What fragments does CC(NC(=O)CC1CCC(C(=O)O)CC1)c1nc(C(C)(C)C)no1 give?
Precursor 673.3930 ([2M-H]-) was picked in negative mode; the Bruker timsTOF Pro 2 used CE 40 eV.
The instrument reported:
336.194:100 210.114:3 184.098:4
CCS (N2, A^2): 263.5
